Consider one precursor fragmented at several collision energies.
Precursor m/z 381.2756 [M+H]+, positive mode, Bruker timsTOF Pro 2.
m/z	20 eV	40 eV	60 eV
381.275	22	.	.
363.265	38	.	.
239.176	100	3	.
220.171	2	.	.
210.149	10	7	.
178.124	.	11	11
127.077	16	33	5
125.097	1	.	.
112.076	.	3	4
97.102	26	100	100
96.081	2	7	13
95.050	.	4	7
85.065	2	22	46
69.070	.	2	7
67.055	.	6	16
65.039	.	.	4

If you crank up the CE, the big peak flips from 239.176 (C13H23N2O2+) to 97.102 (C7H13+).
- Key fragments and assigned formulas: 363.265 C21H35N2O3+, 239.176 C13H23N2O2+, 210.149 C12H20NO2+, 178.124 C11H16NO+, 127.077 C7H11O2+, 97.102 C7H13+, 96.081 C6H10N+, 85.065 C5H9O+
- Deduce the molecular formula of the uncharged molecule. C21H36N2O4
- Canonical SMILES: C1CC1(CCOC)C(=O)NCC1(O)CCN(C(=O)C2(CC)CCCC2)CC1
